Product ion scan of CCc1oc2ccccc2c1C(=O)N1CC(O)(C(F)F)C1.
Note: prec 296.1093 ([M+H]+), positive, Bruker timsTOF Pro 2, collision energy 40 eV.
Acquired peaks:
LOW ABUNDANCE (<5%):
130.0424
LESS ABUNDANT (5-30%):
100.0199,115.0547,117.0703,145.0652,150.0371,158.0367
ABUNDANT (>30%):
173.0604
